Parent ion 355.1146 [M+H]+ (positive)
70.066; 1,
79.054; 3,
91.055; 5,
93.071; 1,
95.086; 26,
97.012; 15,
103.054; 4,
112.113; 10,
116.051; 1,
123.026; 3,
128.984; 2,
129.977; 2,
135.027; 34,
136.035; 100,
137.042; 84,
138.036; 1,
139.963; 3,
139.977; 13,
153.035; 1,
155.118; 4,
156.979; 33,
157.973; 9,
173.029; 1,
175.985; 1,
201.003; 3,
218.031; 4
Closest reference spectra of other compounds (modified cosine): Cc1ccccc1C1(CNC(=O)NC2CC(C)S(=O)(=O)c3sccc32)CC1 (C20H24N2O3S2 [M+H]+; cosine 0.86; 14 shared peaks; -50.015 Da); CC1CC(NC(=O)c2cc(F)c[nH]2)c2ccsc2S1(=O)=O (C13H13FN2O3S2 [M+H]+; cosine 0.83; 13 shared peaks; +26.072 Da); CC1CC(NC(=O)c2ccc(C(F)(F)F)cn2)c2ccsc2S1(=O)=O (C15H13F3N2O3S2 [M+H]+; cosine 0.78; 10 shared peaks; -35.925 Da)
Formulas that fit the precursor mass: C16H22N2O3S2 (+0.4 ppm), C8H19Cl2F3N8 (+3.2 ppm), C16H16F6O2 (+5.3 ppm), C13H17F3N2O6 (+9.8 ppm); 104 CHNOPSFCl formulas within 10 ppm
Predicted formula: C16H22N2O3S2
Main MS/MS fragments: 156.979 C6H5OS2+; 139.977 C6H4S2+; 137.042 C8H9S+; 136.035 C8H8S+; 135.027 C8H7S+; 112.113 C7H14N+; 97.012 C5H5S+; 95.086 C7H11+
Rings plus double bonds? 7
Assigned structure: CC1CC(NC(=O)NCC2=CCCCC2)c2ccsc2S1(=O)=O
Instrument: Bruker timsTOF Pro 2
Collision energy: 40 eV
Collision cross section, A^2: 263.4
